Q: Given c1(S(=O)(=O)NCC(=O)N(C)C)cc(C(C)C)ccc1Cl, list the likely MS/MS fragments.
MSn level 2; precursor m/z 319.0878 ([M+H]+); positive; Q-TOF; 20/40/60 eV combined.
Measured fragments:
319.0882 999 C13H20ClN2O3S+
301.0775 197 C13H18ClN2O2S+
273.0822 86 C12H18ClN2OS+
246.0350 465 C10H13ClNO2S+
217.0087 539 C9H10ClO2S+
201.0138 288 C9H10ClOS+
181.0531 460
165.0332 350
153.0469 358 C9H10Cl+
138.0234 56
125.0156 675 C7H6Cl+
117.0702 803 C9H9+
115.0546 844 C9H7+
108.0118 42
103.0547 60 C8H7+
101.0713 49 C4H9N2O+
99.0001 52
91.0547 471 C7H7+
89.0391 58
72.0450 220 C3H6NO+
CCS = 174.7
